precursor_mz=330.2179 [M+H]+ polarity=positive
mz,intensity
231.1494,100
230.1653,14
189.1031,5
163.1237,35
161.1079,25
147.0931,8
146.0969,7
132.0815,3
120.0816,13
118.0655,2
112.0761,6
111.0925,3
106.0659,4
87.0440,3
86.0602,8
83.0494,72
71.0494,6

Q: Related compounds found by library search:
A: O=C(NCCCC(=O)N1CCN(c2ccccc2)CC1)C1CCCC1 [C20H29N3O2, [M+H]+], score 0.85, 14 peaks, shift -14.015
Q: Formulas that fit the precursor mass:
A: C10H29FN7O2P (+0.6 ppm), C19H27N3O2 (+0.9 ppm), C9H28FN9OS (-4.7 ppm); 19 CHNOPSFCl formulas within 10 ppm
Q: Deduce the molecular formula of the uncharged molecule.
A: C19H27N3O2
Q: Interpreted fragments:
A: 231.1494 C14H19N2O+, 163.1237 C10H15N2+, 83.0494 C5H7O+
Q: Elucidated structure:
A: CC1CC1C(=O)NCCCC(=O)N1CCN(c2ccccc2)CC1
Q: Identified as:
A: 2-methyl-N-[4-oxo-4-(4-phenylpiperazin-1-yl)butyl]cyclopropane-1-carboxamide
Q: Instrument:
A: Bruker timsTOF Pro 2
Q: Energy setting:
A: 40 eV
Q: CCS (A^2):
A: 184.4
